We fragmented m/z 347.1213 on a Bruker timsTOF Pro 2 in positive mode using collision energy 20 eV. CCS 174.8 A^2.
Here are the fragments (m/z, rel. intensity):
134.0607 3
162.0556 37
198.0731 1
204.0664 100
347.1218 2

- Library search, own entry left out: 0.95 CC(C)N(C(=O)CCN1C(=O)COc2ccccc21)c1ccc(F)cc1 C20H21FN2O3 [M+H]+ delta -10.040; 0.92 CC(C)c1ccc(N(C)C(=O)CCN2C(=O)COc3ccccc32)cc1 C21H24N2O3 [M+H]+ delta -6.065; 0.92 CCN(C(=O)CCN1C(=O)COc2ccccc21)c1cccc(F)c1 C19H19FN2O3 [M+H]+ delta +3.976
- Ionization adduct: [M+H]+
- So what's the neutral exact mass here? 346.1129
- Molecular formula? C18H16F2N2O3
- Assign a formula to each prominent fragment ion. 204.0664 C11H10NO3+
- Please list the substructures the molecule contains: amide, lactam, benzene ring, aryl fluoride
- Molecular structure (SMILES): CN(C(=O)CCN1C(=O)COc2ccccc21)c1c(F)cccc1F
